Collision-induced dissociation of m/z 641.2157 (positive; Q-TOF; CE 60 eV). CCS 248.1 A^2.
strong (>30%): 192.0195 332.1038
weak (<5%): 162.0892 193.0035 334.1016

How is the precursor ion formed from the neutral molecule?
[2M+Na]+
Identify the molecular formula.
C16H20ClNO3
Connectivity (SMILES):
Cc1ccc(C(=O)NC2(CC(=O)O)CCCCC2)c(Cl)c1
